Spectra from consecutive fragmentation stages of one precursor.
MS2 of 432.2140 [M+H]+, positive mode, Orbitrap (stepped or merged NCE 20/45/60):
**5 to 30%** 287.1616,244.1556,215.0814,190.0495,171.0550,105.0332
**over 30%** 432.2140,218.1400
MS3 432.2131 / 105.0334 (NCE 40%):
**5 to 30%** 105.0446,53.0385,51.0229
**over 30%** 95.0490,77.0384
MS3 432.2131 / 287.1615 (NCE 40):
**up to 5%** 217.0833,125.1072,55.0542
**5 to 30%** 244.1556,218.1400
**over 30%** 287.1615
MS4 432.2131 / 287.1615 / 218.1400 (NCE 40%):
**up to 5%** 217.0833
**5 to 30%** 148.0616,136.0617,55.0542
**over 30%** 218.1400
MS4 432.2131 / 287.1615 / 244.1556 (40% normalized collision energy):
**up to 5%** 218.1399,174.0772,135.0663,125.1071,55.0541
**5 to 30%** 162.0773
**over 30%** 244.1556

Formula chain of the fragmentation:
C23H26N7O2+, minus C9H7NO gives C14H19N6O+, minus C3H3NO gives C11H16N5+
C23H26N7O2+, minus C9H7NO gives C14H19N6O+, minus CHNO gives C13H18N5+
FORMULA: C23H25N7O2
SMILES: O=C(NCCn1ncc2c(N3CCCCCC3)ncnc21)c1cc(-c2ccccc2)on1
